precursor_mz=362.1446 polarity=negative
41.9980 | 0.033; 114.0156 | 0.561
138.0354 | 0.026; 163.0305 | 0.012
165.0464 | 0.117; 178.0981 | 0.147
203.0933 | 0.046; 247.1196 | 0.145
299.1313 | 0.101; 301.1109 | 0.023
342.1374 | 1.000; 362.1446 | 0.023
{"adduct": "[M-H]-", "neutral_mass": "363.1507", "candidate_formulas": "C9H21ClF3N9O (+2.5 ppm), C17H19F2N5O2 (+3.3 ppm), C10H22N9O4P (-3.7 ppm), C13H25ClF3N3O3 (-4.9 ppm); 36 CHNOPSFCl formulas within 5 ppm", "formula": "C17H19F2N5O2", "precursor_ion": "C17H18F2N5O2-", "smiles": "C(C)n1nc2c(cc1=O)CN(C(=O)NC(C)c1c(F)cncc1F)CC2", "instrument": "Orbitrap ID-X", "collision_energy": "NCE 15%"}
